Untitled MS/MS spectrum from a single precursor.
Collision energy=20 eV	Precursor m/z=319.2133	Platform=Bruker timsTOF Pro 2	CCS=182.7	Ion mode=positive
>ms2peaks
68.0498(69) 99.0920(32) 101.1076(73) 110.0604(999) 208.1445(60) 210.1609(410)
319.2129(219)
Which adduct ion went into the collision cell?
[M+H]+
Theoretical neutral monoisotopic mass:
318.2056
MS2 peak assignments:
210.1609 C11H20N3O+; 208.1445 C11H18N3O+; 110.0604 C6H8NO+; 101.1076 C5H13N2+; 99.0920 C5H11N2+; 68.0498 C4H6N+
Which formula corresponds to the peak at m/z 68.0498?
C4H6N+
Identify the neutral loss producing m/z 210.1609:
C6H7NO
What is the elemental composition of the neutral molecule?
C17H26N4O2
2D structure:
Cc1noc(C)c1CN1CCN(Cc2c(C)noc2C)C(C)C1
